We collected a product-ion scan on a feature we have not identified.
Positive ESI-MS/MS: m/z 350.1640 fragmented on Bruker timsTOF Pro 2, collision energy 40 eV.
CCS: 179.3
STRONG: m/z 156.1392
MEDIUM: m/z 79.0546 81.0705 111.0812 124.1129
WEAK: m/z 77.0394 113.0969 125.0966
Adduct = [M+H]+
Neutral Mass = 349.1557
Precursor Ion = C18H25ClN3O2+
Fragments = 156.1392 C9H18NO+, 124.1129 C8H14N+, 111.0812 C7H11O+, 81.0705 C6H9+, 79.0546 C6H7+
Diagnostic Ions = 77.0394 = phenyl
Formula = C18H24ClN3O2
Groups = methoxy; tertiary amine; benzene ring; aryl chloride
Smiles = COCC1CCCCN(CCc2nc(-c3cccc(Cl)c3)no2)C1
